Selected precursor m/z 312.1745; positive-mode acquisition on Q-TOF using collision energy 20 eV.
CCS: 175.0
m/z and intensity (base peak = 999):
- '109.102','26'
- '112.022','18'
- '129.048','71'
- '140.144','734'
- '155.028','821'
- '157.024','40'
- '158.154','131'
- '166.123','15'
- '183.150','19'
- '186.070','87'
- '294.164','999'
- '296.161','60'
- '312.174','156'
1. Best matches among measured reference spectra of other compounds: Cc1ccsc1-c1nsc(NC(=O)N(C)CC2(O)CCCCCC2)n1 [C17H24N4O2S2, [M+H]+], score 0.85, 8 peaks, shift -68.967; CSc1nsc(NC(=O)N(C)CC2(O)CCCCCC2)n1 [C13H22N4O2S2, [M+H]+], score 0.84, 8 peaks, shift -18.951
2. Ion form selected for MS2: [M+H]+
3. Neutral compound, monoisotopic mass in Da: 311.1667
4. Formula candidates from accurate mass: C15H25N3O2S (+1.5 ppm), C13H27FNO4P (+3.4 ppm), C17H26ClNO2 (+6.5 ppm), C12H27Cl2N5 (+9.2 ppm); 24 CHNOPSFCl formulas within 10 ppm
5. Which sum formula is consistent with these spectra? C15H25N3O2S
6. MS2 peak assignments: 294.164 C15H24N3OS+, 186.070 C7H12N3OS+, 158.154 C9H20NO+, 155.028 C6H7N2OS+, 140.144 C9H18N+
7. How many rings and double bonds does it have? 5
8. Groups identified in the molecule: alcohol; urea; thiazole
9. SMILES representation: CN(CC1(O)CCCCCC1)C(=O)NCCc1nccs1
